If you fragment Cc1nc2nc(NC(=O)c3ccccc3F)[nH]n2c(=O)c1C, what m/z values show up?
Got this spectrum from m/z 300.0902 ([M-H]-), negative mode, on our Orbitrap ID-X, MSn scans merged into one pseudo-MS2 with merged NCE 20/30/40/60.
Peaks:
m/e,Int. %,assignment
66.0097,5,
170.0359,5,
185.0468,9,
200.0576,6,
204.0524,3,C8H6N5O2-
252.0889,4,C13H10N5O-
280.0833,100,C14H10N5O2-
300.0888,4,C14H11FN5O2-
